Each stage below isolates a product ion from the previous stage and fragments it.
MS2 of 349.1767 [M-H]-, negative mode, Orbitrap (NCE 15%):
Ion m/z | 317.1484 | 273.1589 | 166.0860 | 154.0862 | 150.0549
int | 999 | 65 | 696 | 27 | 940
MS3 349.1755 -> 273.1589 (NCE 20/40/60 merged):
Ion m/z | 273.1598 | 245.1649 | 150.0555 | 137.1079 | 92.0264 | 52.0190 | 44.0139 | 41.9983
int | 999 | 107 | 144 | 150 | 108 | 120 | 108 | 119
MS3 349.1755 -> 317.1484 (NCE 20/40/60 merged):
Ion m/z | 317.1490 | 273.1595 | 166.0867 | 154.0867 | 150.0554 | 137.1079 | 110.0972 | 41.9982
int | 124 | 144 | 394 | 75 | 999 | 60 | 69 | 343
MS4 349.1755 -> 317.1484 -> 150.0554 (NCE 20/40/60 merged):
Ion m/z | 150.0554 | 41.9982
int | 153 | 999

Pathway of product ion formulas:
C18H25N2O5- -(C2H4O3)-> C16H21N2O2-
C18H25N2O5- -(CH4O)-> C17H21N2O4- -(C9H13NO2)-> C8H8NO2-
Formula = C18H26N2O5
Smiles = O=C(NCCC(=O)NC(CC(C)C)C(=O)OC)c1cccc(OC)c1
